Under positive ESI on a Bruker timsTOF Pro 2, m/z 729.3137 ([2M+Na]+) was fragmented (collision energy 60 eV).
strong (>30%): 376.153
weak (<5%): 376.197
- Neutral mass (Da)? 353.1627
- Formula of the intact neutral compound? C21H23NO4
